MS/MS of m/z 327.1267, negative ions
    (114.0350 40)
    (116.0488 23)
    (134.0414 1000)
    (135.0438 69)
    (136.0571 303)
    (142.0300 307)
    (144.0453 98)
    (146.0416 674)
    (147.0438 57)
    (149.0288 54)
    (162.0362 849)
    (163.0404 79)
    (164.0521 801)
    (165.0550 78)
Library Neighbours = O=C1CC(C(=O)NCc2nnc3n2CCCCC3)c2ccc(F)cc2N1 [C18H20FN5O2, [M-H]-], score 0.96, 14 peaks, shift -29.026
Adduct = [M-H]-
Neutral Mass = 328.1336
Candidate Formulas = C17H17FN4O2 (+1.3 ppm), C10H22F2N6S2 (+7.4 ppm), C19H20O5 (+8.8 ppm); 51 CHNOPSFCl formulas within 10 ppm
Formula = C17H17FN4O2
Precursor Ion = C17H16FN4O2-
Smiles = C(CC#C)C1(CCNC(=O)CC2C(=O)Nc3c(F)cccc32)N=N1
Instrument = Bruker timsTOF Pro 2
Collision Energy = 40 eV
Ccs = 172.6
